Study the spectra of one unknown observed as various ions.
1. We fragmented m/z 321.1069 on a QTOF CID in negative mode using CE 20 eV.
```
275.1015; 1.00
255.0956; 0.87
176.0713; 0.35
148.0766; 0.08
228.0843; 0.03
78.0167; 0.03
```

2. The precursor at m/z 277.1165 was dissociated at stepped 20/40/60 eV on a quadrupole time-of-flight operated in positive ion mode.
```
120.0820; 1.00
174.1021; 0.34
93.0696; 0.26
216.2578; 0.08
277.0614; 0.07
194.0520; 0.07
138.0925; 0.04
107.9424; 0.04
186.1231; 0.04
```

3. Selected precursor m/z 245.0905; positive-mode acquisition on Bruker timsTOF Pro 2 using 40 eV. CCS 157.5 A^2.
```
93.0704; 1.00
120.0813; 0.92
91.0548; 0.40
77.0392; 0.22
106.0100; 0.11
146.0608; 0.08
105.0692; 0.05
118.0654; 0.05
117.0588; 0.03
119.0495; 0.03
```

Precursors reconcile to 276.1087 from 321.1069 as [M+HCOO]-, 276.1092 from 277.1165 as [M+H]+, 276.1094 from 245.0905 as [M+H-CH3OH]+.
1. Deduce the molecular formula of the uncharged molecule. C12H15F3N2O2
2. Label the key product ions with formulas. from the [M+HCOO]- precursor, 275.1015 C12H14F3N2O2-; 255.0956 C12H13F2N2O2-; 228.0843 C11H12F2NO2-; 176.0713 C10H10NO2-; 148.0766 C9H10NO-
3. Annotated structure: COCc1ccccc1CNC(=O)NCC(F)(F)F
